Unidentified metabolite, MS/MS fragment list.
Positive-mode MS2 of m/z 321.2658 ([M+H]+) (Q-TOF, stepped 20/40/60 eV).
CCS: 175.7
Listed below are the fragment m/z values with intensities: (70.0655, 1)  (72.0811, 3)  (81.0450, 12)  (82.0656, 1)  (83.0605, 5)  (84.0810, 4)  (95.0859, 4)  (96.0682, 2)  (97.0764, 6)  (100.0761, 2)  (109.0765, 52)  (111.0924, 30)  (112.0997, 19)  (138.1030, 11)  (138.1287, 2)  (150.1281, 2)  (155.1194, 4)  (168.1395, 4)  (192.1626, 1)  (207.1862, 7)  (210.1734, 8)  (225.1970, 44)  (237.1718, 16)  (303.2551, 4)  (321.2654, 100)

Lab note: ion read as [M+H]+, so M = 321.2658 - 1.0073 = 320.2585 Da.
Only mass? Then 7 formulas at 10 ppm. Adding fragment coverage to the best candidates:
C15H33FN4O2 -0.7 ppm, 12%
C16H37N2O2P -2.3 ppm, 12%
C18H32N4O +2.8 ppm, 99%
C11H29FN10 +7.7 ppm, 35%
C15H36N4OS -7.7 ppm, 12%
Peak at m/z 168.1395: consistent with C10H18NO+ from C18H32N4O, impossible for C11H29FN10.
The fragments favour C18H32N4O (+2.8 ppm; RDBE 5).
Can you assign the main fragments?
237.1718 C12H21N4O+, loss of C6H12
225.1970 C13H25N2O+, loss of C5H8N2
138.1030 C7H12N3+, loss of C11H21NO
112.0997 C6H12N2+, loss of C12H21N2O
111.0924 C6H11N2+, loss of C12H22N2O
109.0765 C6H9N2+, loss of C12H24N2O
81.0450 C4H5N2+, loss of C14H28N2O
All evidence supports C18H32N4O with the connectivity CCn1ccnc1CN1CCN(CC2(O)CCCCC2)CC1C.
Note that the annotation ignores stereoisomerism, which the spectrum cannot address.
